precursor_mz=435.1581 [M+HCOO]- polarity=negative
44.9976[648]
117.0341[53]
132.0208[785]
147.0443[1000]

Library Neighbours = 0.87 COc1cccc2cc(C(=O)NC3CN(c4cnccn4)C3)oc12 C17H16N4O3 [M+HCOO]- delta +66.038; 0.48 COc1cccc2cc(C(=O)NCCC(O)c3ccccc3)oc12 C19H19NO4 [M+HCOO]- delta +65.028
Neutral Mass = 390.1613
Formula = C20H26N2O4S
Groups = amide, methoxy, tertiary amine, thioether, benzene ring, morpholine, furan
Smiles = COc1cccc2cc(C(=O)NCC3(N4CCOCC4)CCSCC3)oc12
Instrument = Orbitrap ID-X
Collision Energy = 60% (normalized)
